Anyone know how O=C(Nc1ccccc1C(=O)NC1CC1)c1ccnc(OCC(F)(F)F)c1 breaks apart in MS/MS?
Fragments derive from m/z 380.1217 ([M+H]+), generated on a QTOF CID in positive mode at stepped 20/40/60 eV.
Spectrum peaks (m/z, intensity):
140.0504:42 146.0248:63 168.0663:47 195.0562:184 223.0513:238 303.0588:111 323.0656:999 380.1225:333
